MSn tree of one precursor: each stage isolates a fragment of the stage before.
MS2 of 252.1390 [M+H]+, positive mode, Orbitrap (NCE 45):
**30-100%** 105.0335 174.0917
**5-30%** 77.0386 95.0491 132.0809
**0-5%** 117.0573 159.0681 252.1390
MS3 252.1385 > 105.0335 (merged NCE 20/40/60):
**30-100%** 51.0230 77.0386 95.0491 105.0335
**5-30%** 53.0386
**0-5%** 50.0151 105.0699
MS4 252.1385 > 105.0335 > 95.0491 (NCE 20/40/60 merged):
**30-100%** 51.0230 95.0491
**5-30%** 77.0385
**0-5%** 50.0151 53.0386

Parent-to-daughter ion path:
C17H18NO+ -(C10H13N)-> C7H5O+
formula: C17H17NO
smiles: Cc1ccc(C)c(NC=CC(=O)c2ccccc2)c1
